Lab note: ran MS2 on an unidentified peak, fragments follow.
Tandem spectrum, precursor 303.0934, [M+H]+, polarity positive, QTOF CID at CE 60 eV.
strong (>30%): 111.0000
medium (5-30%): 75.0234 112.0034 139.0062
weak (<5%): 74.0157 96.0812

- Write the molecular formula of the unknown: C13H19ClN2O2S
- Which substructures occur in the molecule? primary amine, sulfonamide, benzene ring, piperidine, aryl chloride
- Annotated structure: CC(N)C1CCCN(S(=O)(=O)c2ccc(Cl)cc2)C1
